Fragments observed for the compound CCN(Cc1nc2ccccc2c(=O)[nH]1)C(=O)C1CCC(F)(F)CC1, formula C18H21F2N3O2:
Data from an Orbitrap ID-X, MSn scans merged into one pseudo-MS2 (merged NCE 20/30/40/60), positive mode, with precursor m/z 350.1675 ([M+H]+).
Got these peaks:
tall [30-100%]: 58.065 [C3H8N+] 147.055 [C8H7N2O+] 204.113 [C11H14N3O+]
medium [5-30%]: 65.038 [C5H5+] 79.054 [C6H7+] 92.049 [C6H6N+] 99.060 [C6H8F+] 104.049 120.044 130.029 [C8H4NO+] 350.167 [C18H22F2N3O2+]
short [0-5%]: 59.029 [C3H4F+] 75.023 95.049 [C6H7O+] 129.045 [C8H5N2+] 130.040
